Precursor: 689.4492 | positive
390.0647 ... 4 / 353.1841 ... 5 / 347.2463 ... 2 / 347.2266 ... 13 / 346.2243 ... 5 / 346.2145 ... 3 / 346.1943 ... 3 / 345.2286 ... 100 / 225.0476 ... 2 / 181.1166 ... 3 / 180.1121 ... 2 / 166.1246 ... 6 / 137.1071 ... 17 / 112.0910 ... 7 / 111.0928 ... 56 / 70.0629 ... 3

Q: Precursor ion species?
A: [2M+H]+
Q: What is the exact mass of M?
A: 344.2212
Q: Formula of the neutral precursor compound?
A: C19H28N4O2
Q: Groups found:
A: urea, benzene ring, pyrazole
Q: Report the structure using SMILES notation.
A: Cc1cccc(OCC(C)NC(=O)NC(C)c2c(C)nn(C)c2C)c1
Q: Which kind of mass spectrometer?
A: Bruker timsTOF Pro 2
Q: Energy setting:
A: 40 eV
Q: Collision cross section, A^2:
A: 267.4
